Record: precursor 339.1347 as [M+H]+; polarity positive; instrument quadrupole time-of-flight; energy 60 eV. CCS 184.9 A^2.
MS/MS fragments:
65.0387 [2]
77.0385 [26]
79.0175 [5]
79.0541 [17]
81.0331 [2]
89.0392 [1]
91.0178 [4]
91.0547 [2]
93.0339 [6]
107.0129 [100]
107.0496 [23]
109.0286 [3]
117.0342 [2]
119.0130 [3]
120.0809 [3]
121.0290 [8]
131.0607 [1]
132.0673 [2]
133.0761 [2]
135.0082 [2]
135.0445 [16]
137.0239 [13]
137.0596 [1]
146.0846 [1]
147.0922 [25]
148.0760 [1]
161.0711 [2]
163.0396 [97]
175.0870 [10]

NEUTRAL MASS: 338.1267
PRECURSOR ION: C19H19N2O4+
FRAGMENTS: 163.0396 C9H7O3+, 147.0922 C9H11N2+, 107.0496 C7H7O+, 107.0129 C6H3O2+, 77.0385 C6H5+
DIAGNOSTIC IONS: 77.0385 = phenyl
FORMULA: C19H18N2O4
RDBE: 12
GROUPS: amide, lactam, benzene ring
SMILES: CN1C(=O)CCc2cc(NC(=O)c3cccc4c3OCCO4)ccc21
